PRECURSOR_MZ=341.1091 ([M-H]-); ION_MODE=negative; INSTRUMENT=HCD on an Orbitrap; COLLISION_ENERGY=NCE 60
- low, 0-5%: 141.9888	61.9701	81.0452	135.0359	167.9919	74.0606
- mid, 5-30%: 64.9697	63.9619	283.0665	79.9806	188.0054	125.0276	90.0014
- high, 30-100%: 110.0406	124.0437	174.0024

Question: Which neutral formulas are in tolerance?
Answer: C8H18F4N4O6 (+0.4 ppm), C14H19FN4O3S (+0.5 ppm), C14H16F6N2O (-0.9 ppm), C9H23ClN8S2 (-3.5 ppm), C13H24ClFN2O3S (-4.8 ppm); 36 CHNOPSFCl formulas within 5 ppm
Question: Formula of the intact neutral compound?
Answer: C14H19FN4O3S
Question: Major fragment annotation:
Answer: 124.0437 C3H10NO2S-, 110.0406 C6H5FN-, 90.0014 C2H4NOS-, 79.9806 H2NO2S-, 64.9697 HO2S-, 63.9619 O2S-, 61.9701 NOS-
Question: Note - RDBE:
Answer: 7
Question: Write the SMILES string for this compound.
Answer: CC(CO)NS(=O)(=O)c1cc(F)ccc1NCc1ccn(C)n1
